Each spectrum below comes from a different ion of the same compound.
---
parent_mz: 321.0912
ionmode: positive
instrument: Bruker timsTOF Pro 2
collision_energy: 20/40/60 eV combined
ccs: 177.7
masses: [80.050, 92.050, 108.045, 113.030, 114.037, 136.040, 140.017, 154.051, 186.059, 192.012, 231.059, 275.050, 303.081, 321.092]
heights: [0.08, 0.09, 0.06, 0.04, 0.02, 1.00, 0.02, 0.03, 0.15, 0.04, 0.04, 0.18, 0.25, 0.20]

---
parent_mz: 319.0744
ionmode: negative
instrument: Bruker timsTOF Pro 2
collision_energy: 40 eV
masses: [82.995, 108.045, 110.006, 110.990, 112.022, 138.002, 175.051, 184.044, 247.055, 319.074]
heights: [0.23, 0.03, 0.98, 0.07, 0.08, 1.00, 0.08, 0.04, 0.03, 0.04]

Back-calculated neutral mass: 320.0839 from 321.0912 as [M+H]+; 320.0817 from 319.0744 as [M-H]-.
- Formula: C15H16N2O4S
- Base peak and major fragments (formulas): from the [M-H]- precursor, 184.044 C8H10NO2S-, 138.002 C6H4NOS-, 112.022 C5H6NS-, 110.990 C5H3OS-, 110.006 C5H4NS-
- Which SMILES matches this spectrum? CCOC(=O)c1sc(NC(=O)c2c[nH]c(C)cc2=O)cc1C
